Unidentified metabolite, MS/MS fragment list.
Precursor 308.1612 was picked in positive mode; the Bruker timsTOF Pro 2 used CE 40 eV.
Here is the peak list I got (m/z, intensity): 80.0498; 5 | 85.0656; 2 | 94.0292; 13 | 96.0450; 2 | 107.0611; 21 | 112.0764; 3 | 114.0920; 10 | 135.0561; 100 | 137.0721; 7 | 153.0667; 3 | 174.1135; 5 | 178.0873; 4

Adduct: [M+H]+
Write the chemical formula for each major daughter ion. 174.1135 C8H16NO3+; 137.0721 C7H9N2O+; 135.0561 C7H7N2O+; 114.0920 C6H12NO+; 107.0611 C6H7N2+; 94.0292 C5H4NO+; 80.0498 C5H6N+
Anyone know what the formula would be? C15H21N3O4
SMILES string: Cc1ncc(C(=O)N(CCC(=O)O)CC2CCCO2)c(C)n1
